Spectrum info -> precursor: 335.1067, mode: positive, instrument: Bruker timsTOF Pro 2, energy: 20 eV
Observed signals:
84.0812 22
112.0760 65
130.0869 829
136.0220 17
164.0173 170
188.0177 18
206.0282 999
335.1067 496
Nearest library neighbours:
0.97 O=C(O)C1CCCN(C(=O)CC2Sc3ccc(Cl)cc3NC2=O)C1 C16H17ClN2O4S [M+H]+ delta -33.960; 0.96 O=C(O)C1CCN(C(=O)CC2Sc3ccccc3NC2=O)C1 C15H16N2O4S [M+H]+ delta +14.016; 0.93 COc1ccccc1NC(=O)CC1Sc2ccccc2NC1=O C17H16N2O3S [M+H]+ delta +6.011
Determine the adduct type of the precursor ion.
[M+H]+
Q: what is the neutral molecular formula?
C16H18N2O4S
Q: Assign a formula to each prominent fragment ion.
206.0282 C10H8NO2S+; 164.0173 C8H6NOS+; 130.0869 C6H12NO2+
Proposed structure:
CC1(C(=O)O)CCN(C(=O)CC2Sc3ccccc3NC2=O)C1
